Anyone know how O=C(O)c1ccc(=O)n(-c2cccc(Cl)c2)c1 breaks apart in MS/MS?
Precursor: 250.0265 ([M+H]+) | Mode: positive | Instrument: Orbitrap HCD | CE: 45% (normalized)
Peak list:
250.0263 [887] = C12H9ClNO3+
222.0315 [124] = C11H9ClNO2+
214.0498 [196] = C12H8NO3+
204.0210 [492] = C11H7ClNO+
176.0262 [107] = C10H7ClN+
140.0341 [1000] = C6H6NO3+
139.0057 [135]
129.0100 [147]
95.0126 [110]
78.0337 [171] = C5H4N+
